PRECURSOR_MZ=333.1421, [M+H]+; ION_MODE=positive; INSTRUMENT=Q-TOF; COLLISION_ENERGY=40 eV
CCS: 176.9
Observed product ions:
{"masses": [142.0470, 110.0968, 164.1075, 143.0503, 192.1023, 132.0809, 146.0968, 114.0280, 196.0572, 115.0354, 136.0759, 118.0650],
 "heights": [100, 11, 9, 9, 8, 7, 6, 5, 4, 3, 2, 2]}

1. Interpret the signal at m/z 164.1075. C10H14NO+
2. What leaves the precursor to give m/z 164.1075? C8H5F2NO
3. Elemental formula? C18H18F2N2O2
4. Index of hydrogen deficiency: 10
5. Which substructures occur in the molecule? amide; lactam; benzene ring; piperidine; aryl fluoride; alkyne
6. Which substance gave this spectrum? 1-(3,4-difluorophenyl)-4-(3-ethynylpiperidine-1-carbonyl)pyrrolidin-2-one
7. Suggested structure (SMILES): C#CC1CCCN(C(=O)C2CC(=O)N(c3ccc(F)c(F)c3)C2)C1
